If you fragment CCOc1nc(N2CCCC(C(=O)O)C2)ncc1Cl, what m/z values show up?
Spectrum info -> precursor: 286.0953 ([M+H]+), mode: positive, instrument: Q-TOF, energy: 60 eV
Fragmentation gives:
128.986 100
184.028 94
158.012 34
142.006 34
115.990 26
73.980 24
100.991 20
170.013 18
212.060 14
172.028 12
103.990 12
84.082 9
